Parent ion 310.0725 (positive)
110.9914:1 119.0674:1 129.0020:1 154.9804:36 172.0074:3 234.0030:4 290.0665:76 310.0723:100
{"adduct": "[M+H]+", "candidate_formulas": "C9H15F4NO4S (-1.8 ppm), C12H14F3NO3S (+1.9 ppm), C9H14Cl2FN7 (-6.3 ppm), C12H20ClNO2S2 (+9.1 ppm); 60 CHNOPSFCl formulas within 10 ppm", "formula": "C12H14F3NO3S", "fragments": "290.0665 C12H14F2NO3S+; 234.0030 C8H6F2NO3S+; 154.9804 C6H3O3S+", "neutral_losses": "FH (hydrogen fluoride) to 290.0665", "smiles": "CCC(C)C(NC(=O)c1ccc(C(=O)O)s1)C(F)(F)F", "name": "5-[(1,1,1-trifluoro-3-methylpentan-2-yl)carbamoyl]thiophene-2-carboxylic acid", "instrument": "Bruker timsTOF Pro 2", "collision_energy": "20 eV", "ccs": "165.9"}
